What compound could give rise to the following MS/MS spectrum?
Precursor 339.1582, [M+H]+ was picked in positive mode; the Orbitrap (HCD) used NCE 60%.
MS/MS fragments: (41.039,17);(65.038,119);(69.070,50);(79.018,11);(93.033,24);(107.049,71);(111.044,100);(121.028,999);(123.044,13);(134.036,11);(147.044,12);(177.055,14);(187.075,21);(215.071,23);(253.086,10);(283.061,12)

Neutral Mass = 338.1518
Precursor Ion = C21H23O4+
Fragments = 121.028 C7H5O2+, 111.044 C6H7O2+, 107.049 C7H7O+, 69.070 C5H9+, 65.038 C5H5+
Formula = C21H22O4
Rdbe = 11
Class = Phenylpropanoids and polyketides > Linear 1,3-diarylpropanoids > Chalcones and dihydrochalcones
Groups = ketone; phenol; methoxy; benzene ring
Smiles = C=CC(C)(C)c1cc(C=CC(=O)c2ccc(OC)cc2)c(O)cc1O
